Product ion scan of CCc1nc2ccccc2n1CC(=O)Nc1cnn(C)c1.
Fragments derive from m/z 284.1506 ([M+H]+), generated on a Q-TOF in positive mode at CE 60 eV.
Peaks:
mz,intensity
159.092,61
147.092,52
145.076,21
144.068,14
132.068,100
131.061,30
119.061,26
117.057,4
110.072,12
96.056,6
95.060,8
93.044,4
92.050,22
83.061,4
81.045,8
77.038,4
Ion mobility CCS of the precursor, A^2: 168.5
